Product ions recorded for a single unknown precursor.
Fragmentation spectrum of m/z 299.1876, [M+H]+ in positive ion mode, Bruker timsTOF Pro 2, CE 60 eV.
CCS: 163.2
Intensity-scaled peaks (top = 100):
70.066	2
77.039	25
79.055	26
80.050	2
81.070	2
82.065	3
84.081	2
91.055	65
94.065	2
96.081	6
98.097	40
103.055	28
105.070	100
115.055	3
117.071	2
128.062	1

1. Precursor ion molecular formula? C17H23N4O+
2. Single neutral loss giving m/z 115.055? C8H16N4O
3. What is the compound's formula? C17H22N4O
4. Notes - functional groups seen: amide, benzene ring, piperidine
5. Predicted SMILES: O=C(CCc1ccccc1)N1CCCC(Cn2ccnn2)C1
